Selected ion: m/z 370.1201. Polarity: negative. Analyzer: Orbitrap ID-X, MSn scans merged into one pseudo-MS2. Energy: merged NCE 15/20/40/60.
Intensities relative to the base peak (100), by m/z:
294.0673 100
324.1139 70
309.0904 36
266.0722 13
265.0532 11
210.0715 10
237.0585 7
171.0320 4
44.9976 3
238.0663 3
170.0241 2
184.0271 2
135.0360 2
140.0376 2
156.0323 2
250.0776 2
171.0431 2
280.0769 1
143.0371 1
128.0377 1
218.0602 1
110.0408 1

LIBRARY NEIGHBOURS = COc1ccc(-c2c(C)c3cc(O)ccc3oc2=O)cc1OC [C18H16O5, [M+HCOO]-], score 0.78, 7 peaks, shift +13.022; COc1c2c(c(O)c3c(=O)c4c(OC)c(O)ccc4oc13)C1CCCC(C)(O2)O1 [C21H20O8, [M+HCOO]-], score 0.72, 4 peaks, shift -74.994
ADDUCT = [M+HCOO]-
CANDIDATE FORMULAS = C13H16F5N3O (+1.7 ppm), C18H16FN3O2 (-2.3 ppm), C11H13F2N9O (+2.4 ppm), C19H20NO2P (-3.9 ppm); 24 CHNOPSFCl formulas within 5 ppm
FORMULA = C18H16FN3O2
FRAGMENTS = 324.1139 C18H15FN3O2-
SMILES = COc1cc2c(cc1OC)-c1[nH]nc(Nc3cccc(F)c3)c1C2
